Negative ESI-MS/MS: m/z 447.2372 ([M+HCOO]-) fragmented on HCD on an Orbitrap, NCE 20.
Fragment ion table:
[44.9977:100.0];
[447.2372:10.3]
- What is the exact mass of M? 402.2406
- Based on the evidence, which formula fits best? C24H34O5
- Write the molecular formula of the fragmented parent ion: C25H35O7-
- Class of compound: Steroid lactones
- Name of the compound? Gamabufotalin
- Proposed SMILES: CC12CCC(O)CC1CCC1C2C(O)CC2(C)C(c3ccc(=O)oc3)CCC12O
- Associated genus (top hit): Bufo
